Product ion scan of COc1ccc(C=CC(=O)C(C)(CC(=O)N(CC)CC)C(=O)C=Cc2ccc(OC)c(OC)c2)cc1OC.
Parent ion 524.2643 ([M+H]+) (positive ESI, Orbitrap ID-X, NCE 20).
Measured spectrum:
peaks = [(191.0705, 999), (224.1286, 147)]
